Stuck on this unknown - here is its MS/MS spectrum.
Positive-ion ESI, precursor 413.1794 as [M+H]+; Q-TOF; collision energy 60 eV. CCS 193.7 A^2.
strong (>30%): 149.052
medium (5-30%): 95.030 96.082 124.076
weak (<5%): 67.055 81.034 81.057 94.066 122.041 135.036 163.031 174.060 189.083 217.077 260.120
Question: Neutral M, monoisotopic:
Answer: 412.1711
Question: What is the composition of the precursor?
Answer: C22H23F2N4O2+
Question: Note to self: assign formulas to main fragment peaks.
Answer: 217.077 C12H10FN2O+, 163.031 C8H4FN2O+, 96.082 C6H10N+, 81.034 C5H5O+
Question: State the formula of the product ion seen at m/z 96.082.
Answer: C6H10N+
Question: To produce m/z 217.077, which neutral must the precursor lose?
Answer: C10H13FN2O
Question: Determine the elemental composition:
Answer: C22H22F2N4O2
Question: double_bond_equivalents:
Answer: 13
Question: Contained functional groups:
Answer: amide; tertiary amine; benzene ring; piperidine; aryl fluoride
Question: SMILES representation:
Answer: O=C(CCN1CCCC(c2nc(-c3ccc(F)cc3)no2)C1)Nc1cccc(F)c1
